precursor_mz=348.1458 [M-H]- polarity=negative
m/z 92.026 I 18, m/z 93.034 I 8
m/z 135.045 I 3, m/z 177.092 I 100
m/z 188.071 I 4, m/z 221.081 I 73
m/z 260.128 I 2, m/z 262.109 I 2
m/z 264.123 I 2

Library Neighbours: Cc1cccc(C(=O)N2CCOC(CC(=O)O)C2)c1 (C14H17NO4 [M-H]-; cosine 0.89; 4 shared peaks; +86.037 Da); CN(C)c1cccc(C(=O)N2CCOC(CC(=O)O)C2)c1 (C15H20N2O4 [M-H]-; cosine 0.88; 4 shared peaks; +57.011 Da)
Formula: C18H23NO6
Precursor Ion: C18H22NO6-
Fragments: 221.081 C12H13O4-, 177.092 C11H13O2-, 92.026 C6H4O-
Smiles: O=C(O)CC1CN(C(=O)c2cccc(OCC3CCCO3)c2)CCO1
Instrument: Bruker timsTOF Pro 2
Collision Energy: 40 eV
Ccs: 181.8
